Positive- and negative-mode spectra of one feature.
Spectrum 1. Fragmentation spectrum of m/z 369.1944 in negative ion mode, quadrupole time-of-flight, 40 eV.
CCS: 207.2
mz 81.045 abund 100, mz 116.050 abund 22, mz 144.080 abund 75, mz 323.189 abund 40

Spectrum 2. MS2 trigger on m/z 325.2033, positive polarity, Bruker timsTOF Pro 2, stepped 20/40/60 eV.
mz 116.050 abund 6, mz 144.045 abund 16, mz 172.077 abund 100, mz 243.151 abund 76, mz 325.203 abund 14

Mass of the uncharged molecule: 324.1962 from 369.1944 as [M+HCOO]-; 324.1960 from 325.2033 as [M+H]+.
FORMULA	C19H24N4O
FRAGMENTS	from the [M+HCOO]- precursor, 323.189 C19H23N4O-, 144.080 C10H10N-, 116.050 C8H6N-, 81.045 C4H5N2-
SMILES	CCn1cc(C(=O)NCC(C)Cn2ccnc2C)c2ccccc21
